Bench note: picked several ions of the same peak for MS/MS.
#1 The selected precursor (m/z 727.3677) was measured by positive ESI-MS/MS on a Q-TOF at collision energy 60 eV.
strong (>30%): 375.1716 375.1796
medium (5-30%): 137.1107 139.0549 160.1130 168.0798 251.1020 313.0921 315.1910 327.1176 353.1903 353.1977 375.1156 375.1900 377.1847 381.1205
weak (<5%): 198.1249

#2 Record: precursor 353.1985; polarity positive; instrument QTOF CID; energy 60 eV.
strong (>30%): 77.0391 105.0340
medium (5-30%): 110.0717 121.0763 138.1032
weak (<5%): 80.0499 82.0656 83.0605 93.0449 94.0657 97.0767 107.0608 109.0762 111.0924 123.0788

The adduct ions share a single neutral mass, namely 352.1892 from 727.3677 as [2M+Na]+, 352.1912 from 353.1985 as [M+H]+.
Question: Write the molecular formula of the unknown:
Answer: C20H24N4O2
Question: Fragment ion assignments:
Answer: from the [2M+Na]+ precursor, 375.1796 C20H24N4NaO2+, 168.0798 C12H10N+, 160.1130 C11H14N+
Question: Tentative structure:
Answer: Cn1nc2c(c1NC(=O)C1CCN(C(=O)c3ccccc3)CC1)CCC2
